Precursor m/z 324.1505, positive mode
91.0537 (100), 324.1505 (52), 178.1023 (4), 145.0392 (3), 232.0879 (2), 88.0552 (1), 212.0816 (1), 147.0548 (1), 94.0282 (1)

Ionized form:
[M+H]+
Suggest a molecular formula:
C19H18FN3O
Main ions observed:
178.1023 C11H13FN+, 145.0392 C8H5N2O+, 91.0537 C7H7+
Notes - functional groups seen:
tertiary amine; benzene ring; pyrrolidine
Any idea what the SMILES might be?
c1cccc(CN2CCC(F)(c3nc(-c4ccccc4)no3)C2)c1
Instrument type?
Orbitrap ID-X
Energy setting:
NCE 20%
